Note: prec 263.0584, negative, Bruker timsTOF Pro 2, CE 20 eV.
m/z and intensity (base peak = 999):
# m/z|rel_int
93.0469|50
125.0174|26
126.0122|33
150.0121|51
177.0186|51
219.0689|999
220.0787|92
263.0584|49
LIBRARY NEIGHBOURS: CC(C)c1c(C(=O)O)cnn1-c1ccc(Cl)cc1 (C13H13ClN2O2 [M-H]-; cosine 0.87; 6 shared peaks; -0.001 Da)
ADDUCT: [M-H]-
FORMULA: C13H13ClN2O2
FRAGMENTS: 219.0689 C12H12ClN2-
NEUTRAL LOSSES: CO2 (carbon dioxide) to 219.0689
SMILES: c1cc(Cl)cc(-n2ncc(C(=O)O)c2C(C)C)c1
